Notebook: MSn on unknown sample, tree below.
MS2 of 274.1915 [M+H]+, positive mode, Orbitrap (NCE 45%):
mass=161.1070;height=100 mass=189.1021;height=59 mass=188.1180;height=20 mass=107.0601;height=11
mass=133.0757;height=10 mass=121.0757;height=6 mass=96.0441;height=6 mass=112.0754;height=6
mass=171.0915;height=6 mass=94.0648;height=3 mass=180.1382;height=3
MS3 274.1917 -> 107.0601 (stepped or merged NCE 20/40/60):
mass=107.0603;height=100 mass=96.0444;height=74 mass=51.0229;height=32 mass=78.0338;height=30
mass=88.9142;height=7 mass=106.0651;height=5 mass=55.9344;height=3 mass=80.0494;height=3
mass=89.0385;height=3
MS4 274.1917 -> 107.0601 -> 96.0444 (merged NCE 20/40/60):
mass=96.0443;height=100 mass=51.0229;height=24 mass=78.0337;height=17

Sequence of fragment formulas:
C16H24N3O+ -(C10H17NO)-> C6H7N2+
Formula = C16H23N3O
Smiles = n1ccccc1N1CCCC(C(=O)NC2CCCC2)C1
